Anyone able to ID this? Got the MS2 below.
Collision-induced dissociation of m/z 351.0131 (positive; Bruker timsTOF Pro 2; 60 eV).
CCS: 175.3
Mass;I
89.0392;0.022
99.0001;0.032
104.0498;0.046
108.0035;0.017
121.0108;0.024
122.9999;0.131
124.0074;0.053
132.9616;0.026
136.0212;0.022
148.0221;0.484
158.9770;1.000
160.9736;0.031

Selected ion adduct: [M+H]+. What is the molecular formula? C16H12Cl2N2OS. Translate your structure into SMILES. O=C(Cc1c(Cl)cccc1Cl)NCc1nc2ccccc2s1.
